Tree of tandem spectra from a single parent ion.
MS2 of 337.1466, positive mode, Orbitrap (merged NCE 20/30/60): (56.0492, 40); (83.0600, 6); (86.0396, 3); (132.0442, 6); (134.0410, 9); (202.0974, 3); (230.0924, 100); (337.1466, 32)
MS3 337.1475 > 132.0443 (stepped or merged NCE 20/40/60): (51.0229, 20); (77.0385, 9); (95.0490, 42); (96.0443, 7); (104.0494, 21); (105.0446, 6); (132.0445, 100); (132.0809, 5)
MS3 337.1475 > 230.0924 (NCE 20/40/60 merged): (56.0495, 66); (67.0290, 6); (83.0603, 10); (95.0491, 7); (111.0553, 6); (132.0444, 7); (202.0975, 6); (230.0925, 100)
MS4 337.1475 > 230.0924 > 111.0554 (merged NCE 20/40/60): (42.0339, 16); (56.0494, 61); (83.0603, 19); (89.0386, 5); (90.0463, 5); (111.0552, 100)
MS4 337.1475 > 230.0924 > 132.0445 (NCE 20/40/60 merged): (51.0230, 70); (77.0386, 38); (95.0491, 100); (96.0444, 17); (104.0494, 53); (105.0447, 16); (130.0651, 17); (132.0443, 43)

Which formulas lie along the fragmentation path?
C16H19F2N4O2+ -(C4H7F2N)-> C12H12N3O2+ -(C7H5NO)-> C5H7N2O+
ADDUCT: [M+H]+
FORMULA: C16H18F2N4O2
SMILES: Cc1c(NC(=O)N2CCC(F)(F)C2)c(=O)n(-c2ccccc2)n1C
